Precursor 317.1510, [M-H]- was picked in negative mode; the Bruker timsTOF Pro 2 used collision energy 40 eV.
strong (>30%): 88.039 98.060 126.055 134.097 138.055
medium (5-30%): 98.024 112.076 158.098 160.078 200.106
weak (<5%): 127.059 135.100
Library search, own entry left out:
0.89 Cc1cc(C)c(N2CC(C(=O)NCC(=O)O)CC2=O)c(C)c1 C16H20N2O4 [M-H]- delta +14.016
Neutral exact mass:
318.1580
Which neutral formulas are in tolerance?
C17H22N2O4 (+1.0 ppm), C10H19F5N6 (-2.7 ppm), C14H26ClF3O2 (+2.9 ppm), C20H21F3 (-4.0 ppm), C17H23ClN4 (-9.0 ppm); 33 CHNOPSFCl formulas within 10 ppm
Elemental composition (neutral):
C17H22N2O4
Substructures:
carboxylic acid, amide, lactam, benzene ring
Suggested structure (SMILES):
Cc1cc(C)c(N2CC(C(=O)NC(C)C(=O)O)CC2=O)c(C)c1
Compound:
(2S)-2-{[5-oxo-1-(2,4,6-trimethylphenyl)pyrrolidin-3-yl]formamido}propanoic acid
